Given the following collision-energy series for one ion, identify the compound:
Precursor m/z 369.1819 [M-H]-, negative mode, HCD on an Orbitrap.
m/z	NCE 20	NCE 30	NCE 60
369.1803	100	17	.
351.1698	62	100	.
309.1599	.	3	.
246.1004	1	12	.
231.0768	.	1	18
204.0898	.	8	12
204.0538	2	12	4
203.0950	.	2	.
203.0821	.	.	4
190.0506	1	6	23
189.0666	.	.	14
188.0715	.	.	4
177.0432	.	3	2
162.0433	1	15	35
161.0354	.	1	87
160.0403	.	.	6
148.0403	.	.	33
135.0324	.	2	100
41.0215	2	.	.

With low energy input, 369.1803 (C21H25N2O4-) is the prominent product ion; with high energy input, 135.0324 (C7H5NO2-) is.
1. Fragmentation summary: 351.1698 C21H23N2O3-, 246.1004 C13H14N2O3-, 231.0768 C12H11N2O3-, 204.0898 C11H12N2O2-, 204.0538 C10H8N2O3-, 190.0506 C10H8NO3-, 189.0666 C10H9N2O2-, 162.0433 C8H6N2O2-
2. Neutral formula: C21H26N2O4
3. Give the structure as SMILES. Cc1ccccc1CC(C)(C)NCC(O)c1ccc(O)c2c1OCC(=O)N2
